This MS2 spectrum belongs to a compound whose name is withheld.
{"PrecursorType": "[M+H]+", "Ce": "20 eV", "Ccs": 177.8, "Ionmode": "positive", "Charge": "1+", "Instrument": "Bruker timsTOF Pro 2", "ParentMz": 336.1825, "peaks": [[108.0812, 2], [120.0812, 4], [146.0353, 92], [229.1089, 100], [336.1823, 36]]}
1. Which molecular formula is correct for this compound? C19H21N5O
2. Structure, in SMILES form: CN(c1ccccc1)C1CCN(C(=O)c2cnn3ccncc23)CC1
